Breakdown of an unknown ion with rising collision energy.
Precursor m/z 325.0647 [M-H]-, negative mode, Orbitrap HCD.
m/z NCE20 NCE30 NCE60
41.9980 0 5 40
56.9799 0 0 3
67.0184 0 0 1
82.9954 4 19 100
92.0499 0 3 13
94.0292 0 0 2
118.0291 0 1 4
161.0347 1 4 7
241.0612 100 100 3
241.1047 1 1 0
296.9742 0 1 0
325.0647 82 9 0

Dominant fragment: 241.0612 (C13H9N2O3-) at low energy, 82.9954 (C4H3S-) at high energy.
Question: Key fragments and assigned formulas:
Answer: 241.0612 C13H9N2O3-; 92.0499 C6H6N-; 82.9954 C4H3S-; 41.9980 CNO-
Question: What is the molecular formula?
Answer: C17H14N2O3S
Question: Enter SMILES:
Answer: O=C(NCc1ccco1)c1cccc(NC(=O)c2cccs2)c1
